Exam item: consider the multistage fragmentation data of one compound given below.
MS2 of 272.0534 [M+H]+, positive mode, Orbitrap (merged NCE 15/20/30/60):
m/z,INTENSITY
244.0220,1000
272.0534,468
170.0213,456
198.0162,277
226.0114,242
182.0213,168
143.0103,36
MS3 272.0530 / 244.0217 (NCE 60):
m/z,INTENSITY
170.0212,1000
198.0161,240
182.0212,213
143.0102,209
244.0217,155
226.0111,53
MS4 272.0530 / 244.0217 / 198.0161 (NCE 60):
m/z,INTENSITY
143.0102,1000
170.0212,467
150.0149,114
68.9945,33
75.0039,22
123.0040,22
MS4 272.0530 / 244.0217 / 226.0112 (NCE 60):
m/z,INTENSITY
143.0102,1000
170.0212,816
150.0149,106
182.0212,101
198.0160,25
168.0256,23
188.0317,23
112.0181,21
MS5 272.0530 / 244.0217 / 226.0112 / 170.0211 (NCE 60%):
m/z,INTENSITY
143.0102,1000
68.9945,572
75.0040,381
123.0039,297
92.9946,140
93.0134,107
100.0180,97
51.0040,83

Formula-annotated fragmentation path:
C12H9F3NO3+, minus C2H4 gives C10H5F3NO3+, minus CH2O2 gives C9H3F3NO+
C12H9F3NO3+, minus C2H4 gives C10H5F3NO3+, minus H2O gives C10H3F3NO2+, minus C2O2 gives C8H3F3N+
MolecularFormula: C12H8F3NO3
Structure, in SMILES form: CCOC(=O)c1c[nH]c2c(F)c(F)c(F)cc2c1=O
